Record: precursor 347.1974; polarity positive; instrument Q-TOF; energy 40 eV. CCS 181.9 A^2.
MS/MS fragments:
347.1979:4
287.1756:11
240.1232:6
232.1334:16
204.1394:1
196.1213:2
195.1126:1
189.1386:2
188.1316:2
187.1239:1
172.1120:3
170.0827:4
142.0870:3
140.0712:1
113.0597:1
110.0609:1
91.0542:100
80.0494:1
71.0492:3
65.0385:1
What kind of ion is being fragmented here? [M+NH4]+. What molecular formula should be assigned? C17H20FN5O. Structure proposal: O=C1NCCCC1N1CCn2c(Cc3ccccc3F)nnc2C1.
